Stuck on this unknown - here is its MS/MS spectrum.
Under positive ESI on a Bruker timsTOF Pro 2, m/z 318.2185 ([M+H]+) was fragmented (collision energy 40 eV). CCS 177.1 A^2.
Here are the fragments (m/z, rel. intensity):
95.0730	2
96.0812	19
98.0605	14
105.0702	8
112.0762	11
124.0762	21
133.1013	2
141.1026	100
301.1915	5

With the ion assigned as [M+H]+, the free molecule has mass 318.2185 - 1.0073 = 317.2112.
Searched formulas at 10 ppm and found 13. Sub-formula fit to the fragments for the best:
C15H28FN3O3 -0.8 ppm, 94%
C18H27N3O2 +2.8 ppm, 100%
C11H24FN9O +7.7 ppm, 100%
Fragment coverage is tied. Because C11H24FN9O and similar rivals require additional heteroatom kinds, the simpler C18H27N3O2 is chosen (+2.8 ppm; RDBE 7).
Fragments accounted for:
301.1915 C18H25N2O2+, loss of ammonia (H3N)
141.1026 C7H13N2O+, loss of C11H15NO
124.0762 C7H10NO+, loss of C11H18N2O
112.0762 C6H10NO+, loss of C12H18N2O
105.0702 C8H9+, loss of C10H19N3O2
98.0605 C5H8NO+, loss of C13H20N2O
96.0812 C6H10N+, loss of C12H18N2O2
Observed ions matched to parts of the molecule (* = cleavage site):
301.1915 *C(=O)C1CCN(CC(=O)NC(C)Cc2ccccc2C)CC1
141.1026 *CN1CCC(C(N)=O)CC1
105.0702 *Cc1ccccc1C
96.0812 *CN1CCC(*)CC1
Output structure c1cccc(CC(C)NC(=O)CN2CCC(C(N)=O)CC2)c1C, formula C18H27N3O2.
A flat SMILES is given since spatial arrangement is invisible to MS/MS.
